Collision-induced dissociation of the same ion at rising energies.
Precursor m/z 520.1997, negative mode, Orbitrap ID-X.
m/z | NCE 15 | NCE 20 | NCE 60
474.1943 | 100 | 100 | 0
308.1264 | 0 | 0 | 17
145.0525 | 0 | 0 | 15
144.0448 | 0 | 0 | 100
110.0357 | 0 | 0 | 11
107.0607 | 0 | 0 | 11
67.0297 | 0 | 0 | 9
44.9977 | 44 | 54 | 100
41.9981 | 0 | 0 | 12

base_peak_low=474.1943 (C26H25FN5O3-); base_peak_high=144.0448 (C9H6NO-)
adduct: [M+HCOO]-
fragments: 474.1943 C26H25FN5O3-; 145.0525 C7H5N4-; 144.0448 C9H6NO-; 110.0357 C4H4N3O-; 41.9981 CNO-
formula: C26H26FN5O3
smiles: COc1ccc2[nH]cc(CCNC(=O)c3cc4n(n3)CCCN(Cc3ccc(F)cc3)C4=O)c2c1
